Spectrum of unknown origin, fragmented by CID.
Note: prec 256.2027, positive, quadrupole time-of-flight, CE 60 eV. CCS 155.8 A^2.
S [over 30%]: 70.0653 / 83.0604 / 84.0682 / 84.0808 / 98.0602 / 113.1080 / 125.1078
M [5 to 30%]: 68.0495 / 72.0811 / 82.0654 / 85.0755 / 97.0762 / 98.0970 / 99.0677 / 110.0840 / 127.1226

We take [M+H]+, so the intact neutral weighs 256.2027 - 1.0073 = 255.1954 Da.
Only C13H25N3O2 is consistent with the accurate mass at 10 ppm (+2.9 ppm, RDBE 3).
Candidate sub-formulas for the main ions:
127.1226 C7H15N2+, loss of C6H11NO2
125.1078 C7H13N2+, loss of C6H13NO2
113.1080 C6H13N2+, loss of C7H13NO2
98.0602 C5H8NO+, loss of C8H18N2O
97.0762 C5H9N2+, loss of C8H17NO2
84.0808 C5H10N+, loss of C8H16N2O2
84.0682 C4H8N2+, loss of C9H18NO2
83.0604 C4H7N2+, loss of C9H19NO2
70.0653 C4H8N+, loss of C9H18N2O2; pyrrolinium (proline/pyrrolidine immonium)
Answer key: 3-[4-(1-hydroxybutan-2-yl)piperazin-1-yl]-1-methylpyrrolidin-2-one (C13H25N3O2); SMILES CCC(CO)N1CCN(C2CCN(C)C2=O)CC1
